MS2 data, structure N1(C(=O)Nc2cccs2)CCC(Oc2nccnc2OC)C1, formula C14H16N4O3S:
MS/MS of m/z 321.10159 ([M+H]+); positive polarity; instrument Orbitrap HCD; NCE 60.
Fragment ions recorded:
- > 30 %: 70.06485 [C4H8N+]
- 5–30 %: 127.04999 [C5H7N2O2+]	96.04411 [C5H6NO+]	68.04920 [C4H6N+]	126.00060 [C5H4NOS+]
- ≤ 5 %: 97.03934 [C4H5N2O+]	69.03322 [C4H5O+]	41.03849 [C3H5+]	136.06288 [C7H8N2O+]	94.06485	222.08784 [C10H12N3O3+]
